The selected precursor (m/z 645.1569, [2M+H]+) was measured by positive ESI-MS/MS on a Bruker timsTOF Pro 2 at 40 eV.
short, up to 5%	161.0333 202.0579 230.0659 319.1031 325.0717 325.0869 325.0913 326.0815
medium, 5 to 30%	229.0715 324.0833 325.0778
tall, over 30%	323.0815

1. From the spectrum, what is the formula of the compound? C13H14N4O4S
2. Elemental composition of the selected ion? C26H29N8O8S2+
3. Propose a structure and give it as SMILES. CCS(=O)(=O)CCc1noc(-c2cccc3[nH]c(=O)[nH]c23)n1
4. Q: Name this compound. 4-{3-[2-(ethanesulfonyl)ethyl]-1,2,4-oxadiazol-5-yl}-2,3-dihydro-1H-1,3-benzodiazol-2-one
